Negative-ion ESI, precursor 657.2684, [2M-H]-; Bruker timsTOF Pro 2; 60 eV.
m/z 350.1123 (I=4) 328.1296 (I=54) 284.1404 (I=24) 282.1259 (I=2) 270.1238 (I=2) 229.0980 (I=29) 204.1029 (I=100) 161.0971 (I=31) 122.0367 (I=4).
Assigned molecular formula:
C17H19N3O4
Resolved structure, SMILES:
O=C(O)Cn1ccc(NC(=O)C2(c3ccccc3)CCOCC2)n1
